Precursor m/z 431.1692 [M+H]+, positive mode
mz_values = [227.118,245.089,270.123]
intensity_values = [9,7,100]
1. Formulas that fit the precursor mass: C15H30N2O10S (-0.4 ppm), C22H21F3N4O2 (+0.6 ppm), C17H19FN10O3 (-1.5 ppm), C13H28Cl2N8O4 (+2.0 ppm), C11H23F5N6O6 (+4.6 ppm); 96 CHNOPSFCl formulas within 5 ppm
2. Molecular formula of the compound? C22H21F3N4O2
3. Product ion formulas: 270.123 C15H16N3O2+; 245.089 C11H12F3N2O+; 227.118 C14H15N2O+
4. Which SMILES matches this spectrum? Cc1ccc(-c2ccc(=O)n(CCCNC(=O)Nc3cccc(C(F)(F)F)c3)n2)cc1
5. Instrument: Orbitrap ID-X
6. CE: NCE 20
